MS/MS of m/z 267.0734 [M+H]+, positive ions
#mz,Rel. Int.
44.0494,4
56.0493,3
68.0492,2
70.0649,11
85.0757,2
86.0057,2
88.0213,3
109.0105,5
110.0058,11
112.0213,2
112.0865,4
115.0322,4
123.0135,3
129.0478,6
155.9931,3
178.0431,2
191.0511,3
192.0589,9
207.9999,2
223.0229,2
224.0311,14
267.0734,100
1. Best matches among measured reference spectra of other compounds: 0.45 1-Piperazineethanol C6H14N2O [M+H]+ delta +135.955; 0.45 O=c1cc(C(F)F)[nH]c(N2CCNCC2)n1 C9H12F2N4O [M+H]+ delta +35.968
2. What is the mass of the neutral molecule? 266.0660
3. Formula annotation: C11H14N4S2
4. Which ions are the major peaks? 224.0311 C9H10N3S2+; 192.0589 C9H10N3S+; 129.0478 C5H9N2S+; 115.0322 C4H7N2S+; 112.0865 C5H10N3+; 110.0058 C5H4NS+; 109.0105 C6H5S+; 70.0649 C4H8N+
5. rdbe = 7
6. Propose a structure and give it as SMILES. c1ccsc1C1=NN=C(N2CCNCC2)SC1
7. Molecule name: ZERENEX ZXG007313
8. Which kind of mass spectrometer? Orbitrap ID-X, MSn scans merged into one pseudo-MS2
9. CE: NCE 20/40/45/60 merged
